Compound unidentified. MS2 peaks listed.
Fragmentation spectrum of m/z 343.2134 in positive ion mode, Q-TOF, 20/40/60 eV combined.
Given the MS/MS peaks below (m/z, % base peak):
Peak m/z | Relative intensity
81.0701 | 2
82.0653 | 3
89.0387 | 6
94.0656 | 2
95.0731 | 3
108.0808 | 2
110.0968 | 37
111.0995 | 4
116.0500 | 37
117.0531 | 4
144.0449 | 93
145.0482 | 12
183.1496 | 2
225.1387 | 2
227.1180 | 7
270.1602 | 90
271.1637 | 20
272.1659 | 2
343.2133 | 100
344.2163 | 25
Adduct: [M+H]+
Precursor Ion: C19H27N4O2+
Formula: C19H26N4O2
Groups: amide; tertiary amine; nitrile; benzene ring; piperidine
Smiles: CN(C)C(=O)CN1CCC(CNC(=O)c2cccc(CC#N)c2)CC1
Name: 3-(cyanomethyl)-N-({1-[(dimethylcarbamoyl)methyl]piperidin-4-yl}methyl)benzamide
